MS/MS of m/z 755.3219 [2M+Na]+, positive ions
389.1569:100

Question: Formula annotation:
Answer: C18H21F3N4O
Question: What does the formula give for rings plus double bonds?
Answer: 9
Question: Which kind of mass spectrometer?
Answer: Bruker timsTOF Pro 2
Question: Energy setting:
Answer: 40 eV
Question: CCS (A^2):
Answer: 249.9
